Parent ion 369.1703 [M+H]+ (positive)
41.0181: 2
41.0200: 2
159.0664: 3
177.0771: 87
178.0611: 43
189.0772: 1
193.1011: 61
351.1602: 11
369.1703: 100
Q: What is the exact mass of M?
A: 368.1637
Q: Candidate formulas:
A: C23H20N4O (-1.9 ppm), C14H25F5O5 (+2.2 ppm), C20H21FN4O2 (-5.0 ppm); 34 CHNOPSFCl formulas within 5 ppm
Q: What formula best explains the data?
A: C23H20N4O
Q: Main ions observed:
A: 351.1602 C23H19N4+, 193.1011 C15H13+, 177.0771 C8H9N4O+
Q: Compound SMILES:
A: Cc1nc2nccc(C(=O)N3CCc4ccccc4C3c3ccccc3)c2[nH]1
Q: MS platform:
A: Orbitrap ID-X
Q: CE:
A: NCE 20
